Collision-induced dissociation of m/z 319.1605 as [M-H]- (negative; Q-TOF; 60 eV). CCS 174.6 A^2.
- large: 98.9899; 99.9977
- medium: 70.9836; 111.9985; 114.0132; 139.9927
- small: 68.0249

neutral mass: 320.1671
precursor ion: C16H23N4OS-
fragments: 114.0132 C3H4N3S-, 111.9985 C3H2N3S-, 99.9977 C2H2N3S-, 98.9899 C4H3OS-, 70.9836 C2HNS-
formula: C16H24N4OS
rdbe: 7
groups: amide, thioether
smiles: CC(NC(=O)CSc1nnc[nH]1)C12CC3CC(CC(C3)C1)C2
